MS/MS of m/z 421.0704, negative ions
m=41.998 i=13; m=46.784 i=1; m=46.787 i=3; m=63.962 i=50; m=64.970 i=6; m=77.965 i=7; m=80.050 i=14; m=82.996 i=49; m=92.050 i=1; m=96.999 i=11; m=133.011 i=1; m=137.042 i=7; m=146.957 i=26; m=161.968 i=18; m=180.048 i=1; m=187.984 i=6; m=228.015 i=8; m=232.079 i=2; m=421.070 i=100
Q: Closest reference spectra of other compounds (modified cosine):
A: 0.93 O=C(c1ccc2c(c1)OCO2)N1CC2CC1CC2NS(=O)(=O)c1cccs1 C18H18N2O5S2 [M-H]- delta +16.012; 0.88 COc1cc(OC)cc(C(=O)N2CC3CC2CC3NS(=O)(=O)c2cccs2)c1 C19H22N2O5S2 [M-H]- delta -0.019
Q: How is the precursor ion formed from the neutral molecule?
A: [M-H]-
Q: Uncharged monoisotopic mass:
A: 422.0793
Q: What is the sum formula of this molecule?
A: C19H22N2O3S3
Q: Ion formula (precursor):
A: C19H21N2O3S3-
Q: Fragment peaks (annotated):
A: 228.015 C9H10NO2S2-, 161.968 C4H4NO2S2-, 146.957 C4H3O2S2-, 96.999 C4H3NS-, 82.996 C4H3S-, 80.050 C5H6N-, 63.962 O2S-, 41.998 CNO-
Q: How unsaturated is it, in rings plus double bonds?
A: 10
Q: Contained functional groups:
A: amide; sulfonamide; piperidine; pyrrolidine; thiophene
Q: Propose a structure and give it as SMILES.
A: O=C(c1cc2c(s1)CCCC2)N1CC2CC1CC2NS(=O)(=O)c1cccs1
Q: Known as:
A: N-[2-(4,5,6,7-TETRAHYDRO-1-BENZOTHIOPHENE-2-CARBONYL)-2-AZABICYCLO[2.2.1]HEPTAN-5-YL]THIOPHENE-2-SULFONAMIDE
Q: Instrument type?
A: Orbitrap ID-X
Q: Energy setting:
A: stepped or merged NCE 20/60
